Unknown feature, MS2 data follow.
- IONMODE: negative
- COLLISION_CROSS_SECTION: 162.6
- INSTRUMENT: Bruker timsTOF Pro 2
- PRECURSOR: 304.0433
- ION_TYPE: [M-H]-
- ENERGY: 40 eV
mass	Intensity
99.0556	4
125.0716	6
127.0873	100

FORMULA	C10H15N3O4S2
RDBE	5
SMILES	CNC(=O)C1CCCN1S(=O)(=O)c1sc(=O)[nH]c1C
